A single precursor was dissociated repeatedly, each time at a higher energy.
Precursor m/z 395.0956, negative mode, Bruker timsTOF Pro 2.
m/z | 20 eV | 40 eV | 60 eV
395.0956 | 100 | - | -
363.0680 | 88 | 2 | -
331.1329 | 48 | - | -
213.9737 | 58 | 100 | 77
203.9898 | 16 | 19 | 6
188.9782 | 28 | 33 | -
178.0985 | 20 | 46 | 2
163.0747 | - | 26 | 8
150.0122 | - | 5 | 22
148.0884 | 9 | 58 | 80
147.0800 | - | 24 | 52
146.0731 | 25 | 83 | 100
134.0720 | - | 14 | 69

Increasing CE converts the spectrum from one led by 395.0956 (C17H20ClN4O3S-) to one led by 146.0731 (C8H8N3-).
{"adduct": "[M-H]-", "fragments": "363.0680 C16H16ClN4O2S-; 213.9737 C8H5ClNO2S-; 203.9898 C7H7ClNO2S-; 188.9782 C7H6ClO2S-; 178.0985 C9H12N3O-; 148.0884 C8H10N3-; 146.0731 C8H8N3-; 134.0720 C7H8N3-", "formula": "C17H21ClN4O3S", "smiles": "C1CC1c1n[nH]c(C2CC(OC)CN2S(=O)(=O)c2c(C)cccc2Cl)n1"}
